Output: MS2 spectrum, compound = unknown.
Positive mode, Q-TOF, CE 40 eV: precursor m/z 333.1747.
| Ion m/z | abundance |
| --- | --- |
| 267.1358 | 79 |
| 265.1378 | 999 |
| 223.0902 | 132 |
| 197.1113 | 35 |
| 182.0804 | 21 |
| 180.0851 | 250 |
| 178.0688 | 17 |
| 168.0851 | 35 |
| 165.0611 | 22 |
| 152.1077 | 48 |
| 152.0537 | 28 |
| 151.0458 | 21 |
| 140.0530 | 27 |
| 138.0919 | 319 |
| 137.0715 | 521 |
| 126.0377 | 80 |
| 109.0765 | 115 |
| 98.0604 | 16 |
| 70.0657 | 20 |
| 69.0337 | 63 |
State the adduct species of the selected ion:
[M+H]+
How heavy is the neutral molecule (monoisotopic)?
332.1671
Formula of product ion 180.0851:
C10H14NS+
Molecular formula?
C17H24N4OS
Substructures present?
amide, piperidine, pyrazole, thiazole
SMILES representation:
Cc1nc(C2CCCN(C(=O)CCCn3cccn3)C2)sc1C
